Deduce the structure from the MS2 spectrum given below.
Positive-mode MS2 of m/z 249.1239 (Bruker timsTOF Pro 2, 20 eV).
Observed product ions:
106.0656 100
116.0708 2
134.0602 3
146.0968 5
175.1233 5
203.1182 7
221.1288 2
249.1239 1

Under [M+H]+, neutral M equals 249.1239 - 1.0073 = 248.1166 Da.
Got 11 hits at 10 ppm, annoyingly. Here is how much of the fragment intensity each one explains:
C13H16N2O3 +2.1 ppm, 100%
C7H17N6O2P +6.3 ppm, 93%
C11H13FN6 -7.9 ppm, 89%
In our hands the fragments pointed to C13H16N2O3: +2.1 ppm, RDBE 7.
Breaking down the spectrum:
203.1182 C12H15N2O+, loss of formic acid (or H2O + CO) (CH2O2)
175.1233 C11H15N2+, loss of C2H2O3
146.0968 C10H12N+, loss of C3H5NO3
106.0656 C7H8N+, loss of C6H9NO3
Parts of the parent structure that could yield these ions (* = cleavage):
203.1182 *C(CC)N1CC(=O)Nc2ccccc2C1
106.0656 *Cc1ccccc1N*
Answer: C13H16N2O3, CCC(C(=O)O)N1CC(=O)Nc2ccccc2C1
